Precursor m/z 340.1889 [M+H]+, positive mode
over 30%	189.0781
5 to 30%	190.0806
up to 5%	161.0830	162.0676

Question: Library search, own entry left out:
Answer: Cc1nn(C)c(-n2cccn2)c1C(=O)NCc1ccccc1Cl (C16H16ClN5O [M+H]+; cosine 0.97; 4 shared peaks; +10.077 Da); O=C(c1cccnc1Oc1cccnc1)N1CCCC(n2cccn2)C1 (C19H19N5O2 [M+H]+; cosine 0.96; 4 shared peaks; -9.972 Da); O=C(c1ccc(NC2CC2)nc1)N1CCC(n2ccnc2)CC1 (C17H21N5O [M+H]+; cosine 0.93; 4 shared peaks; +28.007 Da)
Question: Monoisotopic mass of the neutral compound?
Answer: 339.1808
Question: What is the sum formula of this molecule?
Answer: C17H21N7O
Question: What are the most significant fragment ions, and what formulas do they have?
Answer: 189.0781 C9H9N4O+, 162.0676 C8H8N3O+
Question: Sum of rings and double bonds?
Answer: 11
Question: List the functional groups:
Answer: amide, piperidine, pyrazole
Question: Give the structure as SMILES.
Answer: c1cc(C2CCN(C(=O)c3c(C)nn(C)c3-n3cccn3)CC2)[nH]n1
Question: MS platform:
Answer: Bruker timsTOF Pro 2
Question: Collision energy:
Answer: 40 eV
Question: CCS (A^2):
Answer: 179.7
